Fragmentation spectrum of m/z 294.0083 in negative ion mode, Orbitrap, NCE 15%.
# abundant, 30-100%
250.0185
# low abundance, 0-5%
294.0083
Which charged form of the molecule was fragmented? [M-H]-
Formula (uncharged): C14H11Cl2NO2
Top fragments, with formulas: 250.0185 C13H10Cl2N-
Detected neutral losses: CO2 (carbon dioxide) to 250.0185
What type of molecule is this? Halobenzenes
Structural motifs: carboxylic acid; aniline nitrogen; benzene ring; aryl chloride
Structure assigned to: diclofenac
Report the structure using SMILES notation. c1(Cl)cccc(Cl)c1Nc1ccccc1CC(=O)O
